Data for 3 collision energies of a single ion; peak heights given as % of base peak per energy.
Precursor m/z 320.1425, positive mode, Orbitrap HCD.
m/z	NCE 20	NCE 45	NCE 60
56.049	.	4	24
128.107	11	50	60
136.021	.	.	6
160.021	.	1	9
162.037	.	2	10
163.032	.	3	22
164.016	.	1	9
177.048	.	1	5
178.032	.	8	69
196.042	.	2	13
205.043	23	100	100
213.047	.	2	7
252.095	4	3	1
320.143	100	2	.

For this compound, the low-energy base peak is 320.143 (C16H22N3O2S+) and the high-energy base peak is 205.043 (C10H9N2OS+).
adduct	[M+H]+
fragments	205.043 C10H9N2OS+, 163.032 C8H7N2S+, 128.107 C7H14NO+, 56.049 C3H6N+
formula	C16H21N3O2S
smiles	s1c2c(c3c(=O)[nH]c(CN4CCOC(C)C4C)nc13)CCC2
